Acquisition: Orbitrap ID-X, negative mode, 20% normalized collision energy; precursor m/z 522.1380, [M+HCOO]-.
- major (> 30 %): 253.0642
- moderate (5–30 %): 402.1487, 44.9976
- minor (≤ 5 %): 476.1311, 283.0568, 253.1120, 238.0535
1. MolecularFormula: C22H27N3O5S2
2. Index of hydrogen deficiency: 11
3. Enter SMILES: CCCCN1C(SCC(=O)NCc2cccc(OC)c2OC)=NS(=O)(=O)c2ccccc21
